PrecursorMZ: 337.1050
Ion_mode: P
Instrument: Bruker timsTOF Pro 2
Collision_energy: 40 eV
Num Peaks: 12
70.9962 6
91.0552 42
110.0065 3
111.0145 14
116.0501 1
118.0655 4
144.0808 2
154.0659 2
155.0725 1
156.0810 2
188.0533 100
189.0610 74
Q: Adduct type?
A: [M+H]+
Q: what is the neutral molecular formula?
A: C16H20N2O2S2
Q: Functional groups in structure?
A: amide; benzene ring; thiazole
Q: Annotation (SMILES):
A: C(c1csc(Cc2ccccc2)n1)S(=O)CC(=O)NCCC
